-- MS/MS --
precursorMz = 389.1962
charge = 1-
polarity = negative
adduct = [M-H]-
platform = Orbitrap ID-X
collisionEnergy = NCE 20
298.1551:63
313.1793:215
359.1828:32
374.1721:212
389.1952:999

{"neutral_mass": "390.2042", "precursor_ion": "C22H29O6-", "fragments": "374.1721 C21H26O6-, 313.1793 C20H25O3-, 298.1551 C19H22O3-", "neutral_losses": "CH3 (a methyl radical) to 374.1721", "formula": "C22H30O6", "rdbe": "8", "class": "Terpene lactones", "np_class": "Terpenoids / Diterpenoids / Abietane diterpenoids", "groups": "lactone; phenol; methoxy; benzene ring", "smiles": "COc1c(C(C)C)c(O)c(O)c2c1C(OC)C1OC(=O)C23CCCC(C)(C)C13", "name": "11,12-Dihydroxy-7,14-dimethoxy-8,11,13-abietatrien-20,6-olide"}
